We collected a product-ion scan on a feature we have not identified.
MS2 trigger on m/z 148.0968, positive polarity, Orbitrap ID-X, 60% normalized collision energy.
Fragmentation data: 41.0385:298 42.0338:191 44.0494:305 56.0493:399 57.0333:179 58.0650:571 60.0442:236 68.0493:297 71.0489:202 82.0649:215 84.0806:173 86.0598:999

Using [M+H]+, the arithmetic 148.0968 - 1.0073 gives 147.0895 Da for M.
Of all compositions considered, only C6H13NO3 agrees within 5 ppm (error -0.1 ppm, RDBE 1).
Main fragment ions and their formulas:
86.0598 C4H8NO+, loss of C2H6O2
58.0650 C3H8N+, loss of C3H6O3
56.0493 C3H6N+, loss of C3H8O3
44.0494 C2H6N+, loss of C4H8O3
41.0385 C3H5+, loss of C3H9NO3
Assign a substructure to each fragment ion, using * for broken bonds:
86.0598 *CCNC(*)CO
The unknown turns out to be Fagomine; its formula is C6H13NO3 and its SMILES is OCC1NCCC(O)C1O.
Is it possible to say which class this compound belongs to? Piperidines
